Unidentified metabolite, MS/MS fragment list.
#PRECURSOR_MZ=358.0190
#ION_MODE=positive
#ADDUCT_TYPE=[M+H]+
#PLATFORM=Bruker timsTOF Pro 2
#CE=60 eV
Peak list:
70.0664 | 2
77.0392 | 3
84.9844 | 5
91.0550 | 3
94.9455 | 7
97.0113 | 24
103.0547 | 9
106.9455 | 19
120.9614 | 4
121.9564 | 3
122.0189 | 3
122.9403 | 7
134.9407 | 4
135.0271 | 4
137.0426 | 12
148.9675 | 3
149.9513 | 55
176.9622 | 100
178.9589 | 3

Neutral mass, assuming [M+H]+: 358.0190 - 1.0073 = 357.0117 Da.
formula_candidates=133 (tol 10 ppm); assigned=C14H13Cl2N3O2S; error=+3.3 ppm; rdbe=9
Main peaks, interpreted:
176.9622 C5H3Cl2N2O+, loss of C9H11NOS
137.0426 C8H9S+, loss of C6H5Cl2N3O2
135.0271 C8H7S+, loss of C6H7Cl2N3O2
97.0113 C5H5S+, loss of C9H9Cl2N3O2
Annotation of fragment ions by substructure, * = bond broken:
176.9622 *Cn1ncc(Cl)c(Cl)c1=O
137.0426 *CCCC(*)c1cccs1
135.0271 *CCCC(*)c1cccs1
97.0113 *C(*)c1cccs1
Formula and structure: C14H13Cl2N3O2S; O=C(Cn1ncc(Cl)c(Cl)c1=O)N1CCCC1c1cccs1
